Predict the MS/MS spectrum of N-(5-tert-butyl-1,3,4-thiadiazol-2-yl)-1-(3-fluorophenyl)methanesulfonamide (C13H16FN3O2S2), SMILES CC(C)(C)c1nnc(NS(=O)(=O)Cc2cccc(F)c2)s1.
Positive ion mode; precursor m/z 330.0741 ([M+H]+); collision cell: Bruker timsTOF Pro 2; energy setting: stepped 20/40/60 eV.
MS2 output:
strong: 109.0454 [C7H6F+], 266.1126. medium: 83.0294, 330.0747 [C13H17FN3O2S2+]. weak: 142.0442, 210.0500, 251.0884.
CCS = 167.0
